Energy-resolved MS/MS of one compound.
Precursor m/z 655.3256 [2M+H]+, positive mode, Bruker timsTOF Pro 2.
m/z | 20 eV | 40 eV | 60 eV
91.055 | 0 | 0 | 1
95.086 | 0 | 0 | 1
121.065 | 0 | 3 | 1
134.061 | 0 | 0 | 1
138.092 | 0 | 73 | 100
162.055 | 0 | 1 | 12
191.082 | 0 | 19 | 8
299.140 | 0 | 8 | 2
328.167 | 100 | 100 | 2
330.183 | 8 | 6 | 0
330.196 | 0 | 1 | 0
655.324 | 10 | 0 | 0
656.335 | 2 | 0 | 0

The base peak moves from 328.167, C18H22N3O3+, at the lowest energy to 138.092, C8H12NO+, at the highest.
- Which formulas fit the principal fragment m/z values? 328.167 C18H22N3O3+; 191.082 C10H11N2O2+; 162.055 C9H8NO2+; 138.092 C8H12NO+
- What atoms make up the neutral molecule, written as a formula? C18H21N3O3
- Output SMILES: O=C1CC2(NC(=O)C3CNC(=O)c4ccccc43)CCCCC2N1
